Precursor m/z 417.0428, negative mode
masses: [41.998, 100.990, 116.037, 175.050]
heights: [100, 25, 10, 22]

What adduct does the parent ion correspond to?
[M-H]-
Mass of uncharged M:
418.0503
Neutral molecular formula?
C18H15ClN4O4S
What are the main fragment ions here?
41.998 CNO-
Predicted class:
Benzenoids > Benzene and substituted derivatives > N-phenylthioureas
Compound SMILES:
COC(=O)c1ccc(NC(=S)NC(=O)c2ccc(Cn3cc(Cl)cn3)o2)cc1
Which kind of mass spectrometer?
Orbitrap ID-X
Energy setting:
NCE 60%
